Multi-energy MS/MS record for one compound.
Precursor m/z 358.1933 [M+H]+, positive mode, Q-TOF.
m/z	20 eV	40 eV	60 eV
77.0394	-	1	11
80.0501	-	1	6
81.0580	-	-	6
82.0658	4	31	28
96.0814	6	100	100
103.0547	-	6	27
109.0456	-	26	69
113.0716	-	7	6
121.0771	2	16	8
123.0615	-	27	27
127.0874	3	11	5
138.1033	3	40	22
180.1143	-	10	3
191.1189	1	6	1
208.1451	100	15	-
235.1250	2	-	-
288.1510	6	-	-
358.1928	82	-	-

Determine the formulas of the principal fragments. 123.0615 C8H8F+; 109.0456 C7H6F+; 103.0547 C8H7+; 96.0814 C6H10N+; 82.0658 C5H8N+. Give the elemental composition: C20H24FN3O2. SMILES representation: CC(C)c1nnc(C23CCC2CCN3C(=O)CCc2ccc(F)cc2)o1.
